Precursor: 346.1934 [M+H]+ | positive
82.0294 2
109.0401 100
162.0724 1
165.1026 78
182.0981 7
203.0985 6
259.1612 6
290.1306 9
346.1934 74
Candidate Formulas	C19H24FN3O2 (+2.5 ppm), C15H30ClF2NO3 (-6.1 ppm), C12H21F2N9O (+7.0 ppm), C12H29F2N5S2 (+8.3 ppm); 39 CHNOPSFCl formulas within 10 ppm
Formula	C19H24FN3O2
Precursor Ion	C19H25FN3O2+
Smiles	c1(C2CN(C(=O)c3cnn(CC(C)C)c3C)CCO2)cccc(F)c1
Instrument	Bruker timsTOF Pro 2
Collision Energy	stepped 20/40/60 eV
Ccs	186.9
